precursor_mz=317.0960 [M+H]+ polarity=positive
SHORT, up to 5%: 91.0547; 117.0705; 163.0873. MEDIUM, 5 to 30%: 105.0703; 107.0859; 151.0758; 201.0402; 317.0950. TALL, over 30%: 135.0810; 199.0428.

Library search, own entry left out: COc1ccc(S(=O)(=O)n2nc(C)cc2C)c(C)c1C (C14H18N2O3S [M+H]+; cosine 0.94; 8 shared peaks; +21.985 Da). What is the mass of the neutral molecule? 316.0882. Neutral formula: C16H16N2O3S. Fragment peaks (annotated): 199.0428 C9H11O3S+; 135.0810 C9H11O+; 117.0705 C9H9+; 107.0859 C8H11+; 105.0703 C8H9+. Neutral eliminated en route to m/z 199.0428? C7H6N2. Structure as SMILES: COc1ccc(S(=O)(=O)n2cnc3ccccc32)c(C)c1C. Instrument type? Bruker timsTOF Pro 2. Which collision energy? 20 eV. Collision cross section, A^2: 169.1.
